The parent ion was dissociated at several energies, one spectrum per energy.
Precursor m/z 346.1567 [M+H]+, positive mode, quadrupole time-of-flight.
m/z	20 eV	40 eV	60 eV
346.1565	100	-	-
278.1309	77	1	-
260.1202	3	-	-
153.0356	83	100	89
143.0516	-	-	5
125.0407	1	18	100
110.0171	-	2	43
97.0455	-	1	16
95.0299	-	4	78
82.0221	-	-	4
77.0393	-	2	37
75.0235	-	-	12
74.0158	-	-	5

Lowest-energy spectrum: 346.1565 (C18H21FN3O3+) on top. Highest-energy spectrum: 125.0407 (C7H6FO+) on top.
- Note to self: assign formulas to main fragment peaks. 278.1309 C14H17FN3O2+, 153.0356 C8H6FO2+, 125.0407 C7H6FO+, 97.0455 C6H6F+, 95.0299 C6H4F+
- Which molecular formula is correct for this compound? C18H20FN3O3
- Which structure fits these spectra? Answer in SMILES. COc1cc(C(=O)N2CCCC(c3noc(C4CC4)n3)C2)ccc1F
- Which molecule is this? 3-(5-cyclopropyl-1,2,4-oxadiazol-3-yl)-1-(4-fluoro-3-methoxybenzoyl)piperidine
